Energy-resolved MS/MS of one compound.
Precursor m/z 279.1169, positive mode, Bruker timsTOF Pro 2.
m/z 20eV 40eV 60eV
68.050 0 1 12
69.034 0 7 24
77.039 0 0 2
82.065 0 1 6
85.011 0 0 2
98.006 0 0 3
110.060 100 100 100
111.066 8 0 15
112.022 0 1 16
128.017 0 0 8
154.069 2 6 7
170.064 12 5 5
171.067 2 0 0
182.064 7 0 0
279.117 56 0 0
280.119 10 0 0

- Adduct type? [M+H]+
- Assign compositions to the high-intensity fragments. 170.064 C8H12NOS+, 112.022 C5H6NS+, 110.060 C6H8NO+, 68.050 C4H6N+
- Formula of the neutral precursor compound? C14H18N2O2S
- Substance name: 3-[(4,5-dimethyl-1,3-oxazol-2-yl)methyl]-6-methyl-2,3,4,5,6,7-hexahydro-1,3-benzothiazol-2-one
- Compound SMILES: c1(C)oc(Cn2c3c(sc2=O)CC(C)CC3)nc1C
